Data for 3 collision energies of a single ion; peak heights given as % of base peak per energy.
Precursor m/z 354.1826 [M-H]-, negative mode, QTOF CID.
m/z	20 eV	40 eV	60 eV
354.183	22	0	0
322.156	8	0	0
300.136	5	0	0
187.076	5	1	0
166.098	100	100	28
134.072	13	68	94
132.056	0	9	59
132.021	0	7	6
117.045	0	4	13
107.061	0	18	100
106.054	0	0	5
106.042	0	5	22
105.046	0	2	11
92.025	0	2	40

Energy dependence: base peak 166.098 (C8H12N3O-) at low CE -> 107.061 (C6H7N2-) at high CE.
FRAGMENTS	166.098 C8H12N3O-; 134.072 C7H8N3-; 132.056 C7H6N3-; 117.045 C7H5N2-; 107.061 C6H7N2-; 106.042 C5H4N3-; 105.046 C6H5N2-; 92.025 C4H2N3-
FORMULA	C20H25N3O3
SMILES	CC=CCOc1cccc(CC(=O)N2CC(OC)CC2c2ncc[nH]2)c1
